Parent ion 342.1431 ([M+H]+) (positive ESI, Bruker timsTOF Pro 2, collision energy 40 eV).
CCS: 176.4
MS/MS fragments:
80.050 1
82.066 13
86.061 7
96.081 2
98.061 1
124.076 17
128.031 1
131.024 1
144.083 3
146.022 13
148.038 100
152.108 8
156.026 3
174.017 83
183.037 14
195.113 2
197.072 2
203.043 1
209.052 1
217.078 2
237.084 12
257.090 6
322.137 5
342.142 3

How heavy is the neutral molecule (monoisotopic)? 341.1351. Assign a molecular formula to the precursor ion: C16H19F3N3O2+. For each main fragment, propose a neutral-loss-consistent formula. 322.137 C16H18F2N3O2+; 257.090 C12H12F3N2O+; 183.037 C8H5F2N2O+; 174.017 C7H3F3NO+; 148.038 C6H5F3N+; 146.022 C6H3F3N+; 86.061 C4H8NO+; 82.066 C5H8N+. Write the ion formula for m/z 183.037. C8H5F2N2O+. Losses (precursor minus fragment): FH (hydrogen fluoride) to 322.137. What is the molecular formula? C16H18F3N3O2. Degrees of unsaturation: 8. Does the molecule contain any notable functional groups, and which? amide; lactam; pyridine; piperidine; trifluoromethyl. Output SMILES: C1(=O)CCCN1C1CCN(C(=O)c2ccncc2C(F)(F)F)CC1.
